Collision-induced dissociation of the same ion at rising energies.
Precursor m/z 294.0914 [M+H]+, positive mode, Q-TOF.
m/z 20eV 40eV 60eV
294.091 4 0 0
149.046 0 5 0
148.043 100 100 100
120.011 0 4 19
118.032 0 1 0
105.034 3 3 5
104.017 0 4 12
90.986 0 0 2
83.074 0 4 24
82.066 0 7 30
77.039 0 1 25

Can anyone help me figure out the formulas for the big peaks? 148.043 C5H10NO2S+; 120.011 C3H6NO2S+; 104.017 C3H6NOS+; 83.074 C5H9N+; 82.066 C5H8N+; 77.039 C6H5+
Suggest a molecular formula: C13H15N3O3S
Resolved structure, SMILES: O=S1(=O)CCN(Cc2noc(-c3ccccc3)n2)CC1
